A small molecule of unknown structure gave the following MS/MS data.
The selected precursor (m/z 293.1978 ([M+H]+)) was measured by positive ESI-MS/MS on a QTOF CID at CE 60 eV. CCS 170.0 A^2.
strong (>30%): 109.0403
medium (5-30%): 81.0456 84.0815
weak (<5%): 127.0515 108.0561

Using [M+H]+, the arithmetic 293.1978 - 1.0073 gives 292.1905 Da for M.
Q: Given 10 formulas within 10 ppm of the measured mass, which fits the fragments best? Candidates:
C8H24N10S -0.3 ppm, 98%
C12H25FN4O3 -1.9 ppm, 99%
C15H24N4O2 +2.0 ppm, 100%
Peak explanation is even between C15H24N4O2 and C12H25FN4O3. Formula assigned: C15H24N4O2 (+2.0 ppm, RDBE 6).
Explaining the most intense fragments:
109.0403 C5H5N2O+, loss of C10H20N2O
84.0815 C5H10N+, loss of C10H15N3O2; tetrahydropyridinium (piperidine type)
81.0456 C4H5N2+, loss of C11H20N2O2
Each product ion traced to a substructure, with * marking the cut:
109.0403 *C(=O)c1c[nH]c(C)n1
84.0815 *C1CCN(*)CC1
81.0456 *c1c[nH]c(C)n1
Conclusion: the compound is Cc1nc(C(=O)NC2CCN(C(=O)CC(C)C)CC2)c[nH]1, formula C15H24N4O2.
